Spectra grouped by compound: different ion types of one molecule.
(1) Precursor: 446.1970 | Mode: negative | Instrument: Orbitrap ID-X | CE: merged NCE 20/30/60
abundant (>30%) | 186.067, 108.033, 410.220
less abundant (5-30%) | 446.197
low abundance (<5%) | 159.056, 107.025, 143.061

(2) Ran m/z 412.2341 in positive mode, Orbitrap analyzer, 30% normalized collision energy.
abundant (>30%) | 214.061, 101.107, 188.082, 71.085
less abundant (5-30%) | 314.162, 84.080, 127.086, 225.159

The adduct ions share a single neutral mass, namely 411.2276 from 446.1970 as [M+Cl]-; 411.2268 from 412.2341 as [M+H]+.
FORMULA	C22H29N5O3
FRAGMENTS	from the [M+Cl]- precursor, 410.220 C22H28N5O3-, 186.067 C10H8N3O-
SMILES	CCC(CC)C(=O)N1CCC(NC(=O)Nc2ccc(Oc3cccnc3)nc2)CC1
